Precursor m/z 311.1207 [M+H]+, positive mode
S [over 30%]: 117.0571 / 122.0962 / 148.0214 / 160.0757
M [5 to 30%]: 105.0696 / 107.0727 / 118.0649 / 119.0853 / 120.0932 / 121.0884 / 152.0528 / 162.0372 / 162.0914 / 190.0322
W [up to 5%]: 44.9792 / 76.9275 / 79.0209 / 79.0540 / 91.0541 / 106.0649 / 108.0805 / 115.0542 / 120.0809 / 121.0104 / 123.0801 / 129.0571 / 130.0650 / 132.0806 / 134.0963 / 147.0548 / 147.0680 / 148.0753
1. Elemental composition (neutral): C18H18N2OS
2. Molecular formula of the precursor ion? C18H19N2OS+
3. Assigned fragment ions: 162.0914 C10H12NO+; 160.0757 C10H10NO+; 148.0214 C8H6NS+; 122.0962 C8H12N+; 121.0884 C8H11N+; 118.0649 C8H8N+; 117.0571 C8H7N+; 105.0696 C8H9+
4. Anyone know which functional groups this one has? amide, thioether, benzene ring, indole
5. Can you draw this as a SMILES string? Cc1cc(C)cc(NC(=O)CSc2c[nH]c3ccccc23)c1
6. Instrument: Orbitrap ID-X
7. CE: 60% (normalized)
